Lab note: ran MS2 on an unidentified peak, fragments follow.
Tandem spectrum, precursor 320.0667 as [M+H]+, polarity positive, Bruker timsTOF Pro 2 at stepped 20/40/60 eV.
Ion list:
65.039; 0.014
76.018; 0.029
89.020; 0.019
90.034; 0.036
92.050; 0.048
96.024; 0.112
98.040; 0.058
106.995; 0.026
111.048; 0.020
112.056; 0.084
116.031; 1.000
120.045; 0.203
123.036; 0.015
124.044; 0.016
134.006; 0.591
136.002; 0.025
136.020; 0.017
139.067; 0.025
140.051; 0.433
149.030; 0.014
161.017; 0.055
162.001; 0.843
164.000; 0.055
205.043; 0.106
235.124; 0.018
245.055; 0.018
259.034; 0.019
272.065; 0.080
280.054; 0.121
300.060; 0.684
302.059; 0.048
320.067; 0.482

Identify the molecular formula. C15H11F2N3OS
Can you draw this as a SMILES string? CC(NC(=O)c1ccc2ncsc2c1)c1c(F)cncc1F
